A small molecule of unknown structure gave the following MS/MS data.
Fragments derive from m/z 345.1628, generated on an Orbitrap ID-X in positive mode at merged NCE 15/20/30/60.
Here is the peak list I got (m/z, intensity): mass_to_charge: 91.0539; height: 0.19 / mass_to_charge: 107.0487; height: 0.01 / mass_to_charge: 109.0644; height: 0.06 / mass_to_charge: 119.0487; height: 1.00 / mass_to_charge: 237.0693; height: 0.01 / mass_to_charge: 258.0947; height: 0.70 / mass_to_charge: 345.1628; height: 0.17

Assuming [M+H]+, what neutral mass results? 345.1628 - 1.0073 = 344.1555 Da.
Mass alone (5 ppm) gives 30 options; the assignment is C19H24N2O2S, error -0.9 ppm, RDBE 9.
How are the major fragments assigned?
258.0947 C15H16NOS+, loss of morpholine (C4H9NO)
119.0487 C8H7O+, loss of C11H18N2OS
109.0644 C7H9O+, loss of C12H16N2OS
91.0539 C7H7+, loss of C12H18N2O2S
For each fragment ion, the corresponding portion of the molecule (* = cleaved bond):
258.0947 *C(c1cccs1)C(C)NC(=O)c1ccccc1C
119.0487 *C(=O)c1ccccc1C
91.0539 *c1ccccc1C
Everything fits Cc1ccccc1C(=O)NC(C)C(c1cccs1)N1CCOCC1, a C19H24N2O2S molecule.
